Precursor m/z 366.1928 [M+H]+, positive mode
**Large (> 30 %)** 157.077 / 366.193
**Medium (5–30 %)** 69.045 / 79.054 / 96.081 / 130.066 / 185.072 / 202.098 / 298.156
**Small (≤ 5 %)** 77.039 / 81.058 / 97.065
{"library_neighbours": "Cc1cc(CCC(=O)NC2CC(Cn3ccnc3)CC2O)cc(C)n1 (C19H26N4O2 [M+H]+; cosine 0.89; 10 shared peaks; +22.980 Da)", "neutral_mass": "365.1852", "formula": "C20H23N5O2", "fragments": "298.156 C17H20N3O2+; 202.098 C11H12N3O+; 185.072 C11H9N2O+; 157.077 C10H9N2+; 96.081 C6H10N+", "rdbe": "12", "smiles": "O=C(Cc1ccc(-n2ccnc2)cc1)NC1CC(Cn2ccnc2)CC1O", "instrument": "Bruker timsTOF Pro 2", "collision_energy": "20/40/60 eV combined", "ccs": "183.6"}
